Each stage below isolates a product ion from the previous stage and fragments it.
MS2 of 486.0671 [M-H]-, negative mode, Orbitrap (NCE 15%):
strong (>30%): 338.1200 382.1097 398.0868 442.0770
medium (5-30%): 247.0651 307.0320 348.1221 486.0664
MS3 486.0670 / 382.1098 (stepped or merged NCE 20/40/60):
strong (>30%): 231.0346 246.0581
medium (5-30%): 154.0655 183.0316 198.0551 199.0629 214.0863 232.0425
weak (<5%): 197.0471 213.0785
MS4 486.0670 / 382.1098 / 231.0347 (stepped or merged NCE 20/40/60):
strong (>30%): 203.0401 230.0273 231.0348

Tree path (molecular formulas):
C23H20NO7S2-, minus C2O3S gives C21H20NO4S-, minus C9H11O2 gives C12H9NO2S-
formula: C23H21NO7S2
smiles: COc1cc(C2c3sc(=O)[nH]c3SCC2(CC(=O)O)C(=O)O)ccc1OCc1ccccc1
